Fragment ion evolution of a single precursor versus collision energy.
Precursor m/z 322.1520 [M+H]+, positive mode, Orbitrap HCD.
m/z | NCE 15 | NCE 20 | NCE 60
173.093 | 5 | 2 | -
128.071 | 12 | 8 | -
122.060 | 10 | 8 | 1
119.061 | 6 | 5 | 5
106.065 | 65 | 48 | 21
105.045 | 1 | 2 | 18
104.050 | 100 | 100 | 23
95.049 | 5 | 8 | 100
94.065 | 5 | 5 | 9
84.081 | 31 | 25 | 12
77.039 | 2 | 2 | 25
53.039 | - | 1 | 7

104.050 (C7H6N+) is most intense at low collision energy but is overtaken by 95.049 (C6H7O+) at high collision energy.
What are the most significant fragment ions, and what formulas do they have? 128.071 C6H10NO2+, 106.065 C7H8N+, 104.050 C7H6N+, 95.049 C6H7O+, 84.081 C5H10N+, 77.039 C6H5+. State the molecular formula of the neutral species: C14H19N5O4. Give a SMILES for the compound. [N-]=[N+]=Nc1ccccc1COC(=O)NCCCCC(N)C(=O)O.
